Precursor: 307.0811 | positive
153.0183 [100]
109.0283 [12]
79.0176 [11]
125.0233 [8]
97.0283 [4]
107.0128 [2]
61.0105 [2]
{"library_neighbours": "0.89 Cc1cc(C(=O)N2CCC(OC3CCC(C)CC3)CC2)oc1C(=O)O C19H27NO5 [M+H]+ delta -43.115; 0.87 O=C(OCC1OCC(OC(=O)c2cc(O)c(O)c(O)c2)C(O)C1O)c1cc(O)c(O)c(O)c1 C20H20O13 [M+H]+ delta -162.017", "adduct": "[M+H]+", "candidate_formulas": "C15H14O7 (-0.4 ppm), C8H20ClN2O6P (-3.0 ppm), C7H20FN4O2PS2 (-3.6 ppm); 35 CHNOPSFCl formulas within 5 ppm", "formula": "C15H14O7", "fragments": "153.0183 C7H5O4+; 125.0233 C6H5O3+; 109.0283 C6H5O2+; 97.0283 C5H5O2+; 79.0176 C5H3O+", "groups": "ester, ketone, phenol, benzene ring, furan", "name": "Ethyl 5-)2-oxo-2-(2,3,4-trihydroxyphenyl)ethyl(furan-2-carboxylate", "smiles": "CCOC(=O)c1ccc(CC(=O)c2ccc(O)c(O)c2O)o1", "instrument": "Orbitrap ID-X", "collision_energy": "NCE 60"}
